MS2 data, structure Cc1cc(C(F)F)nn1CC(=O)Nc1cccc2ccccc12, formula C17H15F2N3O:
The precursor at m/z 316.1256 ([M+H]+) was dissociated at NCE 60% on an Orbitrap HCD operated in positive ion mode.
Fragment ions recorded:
strong [>30%] | 145.057 [C6H7F2N2+]
medium [5-30%] | 77.019 95.060 [C5H7N2+] 97.045 98.040 [C5H5FN+] 129.070 [C10H9+] 156.081 [C11H10N+]
weak [<5%] | 71.029
